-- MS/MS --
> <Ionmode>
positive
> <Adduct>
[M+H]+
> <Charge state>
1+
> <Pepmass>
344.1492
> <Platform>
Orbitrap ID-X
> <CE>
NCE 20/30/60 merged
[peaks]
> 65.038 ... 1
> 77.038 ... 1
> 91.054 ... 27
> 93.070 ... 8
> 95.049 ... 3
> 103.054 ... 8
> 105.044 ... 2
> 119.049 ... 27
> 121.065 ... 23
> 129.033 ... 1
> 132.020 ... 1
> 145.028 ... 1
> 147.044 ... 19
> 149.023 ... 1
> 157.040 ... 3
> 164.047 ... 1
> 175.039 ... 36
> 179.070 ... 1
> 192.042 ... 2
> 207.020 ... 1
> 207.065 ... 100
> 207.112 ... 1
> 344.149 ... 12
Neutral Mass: 343.1420
Candidate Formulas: C19H21NO5 (-0.1 ppm), C15H17F4N5 (-0.2 ppm), C12H21N7O3S (-2.1 ppm), C12H27ClN3O4P (-2.5 ppm); 27 CHNOPSFCl formulas within 5 ppm
Formula: C19H21NO5
Groups: amide, phenol, methoxy, benzene ring
Smiles: c1(C=CC(=O)NCCc2ccc(O)cc2)cc(OC)c(O)c(OC)c1
Name: N-Trans-Sinapoyltyramine
Reported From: Raphanus sativus, Lindera glauca
